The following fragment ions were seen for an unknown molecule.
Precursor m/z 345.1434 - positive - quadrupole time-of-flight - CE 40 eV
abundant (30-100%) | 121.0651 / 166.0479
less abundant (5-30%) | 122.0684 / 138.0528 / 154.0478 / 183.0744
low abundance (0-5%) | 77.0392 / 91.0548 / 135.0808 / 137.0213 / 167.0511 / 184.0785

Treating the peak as [M+H]+ leaves a neutral of 345.1434 - 1.0073 = 344.1361 Da.
Mass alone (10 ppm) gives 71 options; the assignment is C16H19F3N2O3, error +3.9 ppm, RDBE 7.
Fragments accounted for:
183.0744 C6H10F3N2O+, loss of C10H10O2
166.0479 C6H7F3NO+, loss of C10H13NO2
154.0478 C5H7F3NO+, loss of C11H13NO2
138.0528 C5H7F3N+, loss of C11H13NO3
121.0651 C8H9O+, loss of C8H11F3N2O2; methoxybenzyl
Fragments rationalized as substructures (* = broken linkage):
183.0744 *N1CC(C(N)=O)C(C(F)(F)F)C1
138.0528 *C1CN(*)CC1C(F)(F)F
121.0651 *Cc1ccc(OC)cc1
Candidate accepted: c1cc(OC)ccc1CCC(=O)N1CC(C(N)=O)C(C(F)(F)F)C1, C16H19F3N2O3.
